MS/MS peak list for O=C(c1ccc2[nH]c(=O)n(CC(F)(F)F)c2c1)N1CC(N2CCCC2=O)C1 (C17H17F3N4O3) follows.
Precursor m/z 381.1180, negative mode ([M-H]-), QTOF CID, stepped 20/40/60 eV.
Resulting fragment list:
strong (>30%): 202.0427 313.1116 361.1123 [C17H15F2N4O3-] 381.1183 [C17H16F3N4O3-]
medium (5-30%): 84.0460 [C4H6NO-] 127.0304 [C8H3N2-] 250.0442 283.1214
